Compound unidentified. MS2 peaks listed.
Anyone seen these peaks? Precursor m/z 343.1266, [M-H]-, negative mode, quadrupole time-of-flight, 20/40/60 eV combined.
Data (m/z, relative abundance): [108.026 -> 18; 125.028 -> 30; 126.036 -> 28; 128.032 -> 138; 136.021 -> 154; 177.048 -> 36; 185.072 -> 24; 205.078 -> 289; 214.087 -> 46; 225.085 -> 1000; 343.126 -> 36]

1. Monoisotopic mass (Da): 344.1336
2. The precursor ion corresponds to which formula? C19H17F2N2O2-
3. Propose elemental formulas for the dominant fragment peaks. 225.085 C11H11F2N2O-, 214.087 C13H12NO2-, 205.078 C11H10FN2O-, 136.021 C7H3FNO-, 128.032 C6H4F2N-
4. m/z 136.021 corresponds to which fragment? C7H3FNO-
5. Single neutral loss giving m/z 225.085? C8H6O
6. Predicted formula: C19H18F2N2O2
7. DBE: 11
8. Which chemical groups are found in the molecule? amide, benzene ring, pyrrolidine, aryl fluoride
9. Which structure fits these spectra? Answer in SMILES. O=C(Nc1cc(F)ccc1F)C1CCCN1C(=O)Cc1ccccc1
